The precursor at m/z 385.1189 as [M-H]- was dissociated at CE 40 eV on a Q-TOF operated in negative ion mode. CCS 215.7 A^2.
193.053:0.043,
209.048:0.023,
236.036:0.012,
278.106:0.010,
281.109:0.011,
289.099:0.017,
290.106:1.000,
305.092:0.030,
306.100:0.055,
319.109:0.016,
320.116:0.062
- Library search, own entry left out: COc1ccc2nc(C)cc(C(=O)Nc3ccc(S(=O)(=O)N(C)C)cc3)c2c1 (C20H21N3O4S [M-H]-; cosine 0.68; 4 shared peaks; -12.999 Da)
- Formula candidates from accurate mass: C16H23F4O4P (-2.2 ppm), C20H19FN2O5 (-4.2 ppm), C16H15F5N6 (-4.3 ppm); 141 CHNOPSFCl formulas within 10 ppm
- Formula: C20H19FN2O5
- PRECURSOR_FORMULA: C20H18FN2O5-
- What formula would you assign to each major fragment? 320.116 C19H16N2O3-; 306.100 C18H14N2O3-
- Predicted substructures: carboxylic acid; amide; methoxy; benzene ring; pyrrolidine; aryl fluoride
- Structure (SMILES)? COc1ccc(C(=O)N2CCCC2)cc1NC(=O)c1ccc(C(=O)O)cc1F
